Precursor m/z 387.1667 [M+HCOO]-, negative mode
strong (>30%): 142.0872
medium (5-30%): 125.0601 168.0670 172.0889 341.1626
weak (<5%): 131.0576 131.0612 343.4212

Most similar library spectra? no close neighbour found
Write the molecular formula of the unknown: C18H22N4O3
Which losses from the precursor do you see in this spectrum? CH2O2 (formic acid from the adduct) to 341.1626
Give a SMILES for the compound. Cc1nn(-c2ccccc2)cc1NC(=O)NC1CCC(C(=O)O)CC1
What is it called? 4-{[(3-methyl-1-phenyl-1H-pyrazol-4-yl)carbamoyl]amino}cyclohexane-1-carboxylic acid
MS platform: Bruker timsTOF Pro 2
CE: 40 eV
CCS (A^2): 198.3
